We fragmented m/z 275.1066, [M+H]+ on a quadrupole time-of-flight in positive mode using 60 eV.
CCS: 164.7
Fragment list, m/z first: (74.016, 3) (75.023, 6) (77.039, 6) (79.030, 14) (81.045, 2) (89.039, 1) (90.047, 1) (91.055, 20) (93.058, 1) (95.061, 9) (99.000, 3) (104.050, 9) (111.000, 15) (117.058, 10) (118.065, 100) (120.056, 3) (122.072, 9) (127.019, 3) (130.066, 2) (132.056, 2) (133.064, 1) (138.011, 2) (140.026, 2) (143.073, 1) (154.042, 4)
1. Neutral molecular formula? C14H15ClN4
2. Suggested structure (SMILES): c1(Cl)cccc(N2CCN(c3cnccn3)CC2)c1
